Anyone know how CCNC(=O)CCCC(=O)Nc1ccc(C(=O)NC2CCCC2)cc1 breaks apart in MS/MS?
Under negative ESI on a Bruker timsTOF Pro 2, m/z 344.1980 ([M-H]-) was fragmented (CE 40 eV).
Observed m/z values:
30-100%:
92.0506 [C6H6N-], 203.1190 [C12H15N2O-]
5-30%:
98.0608 [C5H8NO-]
0-5%:
135.0555 [C7H7N2O-]
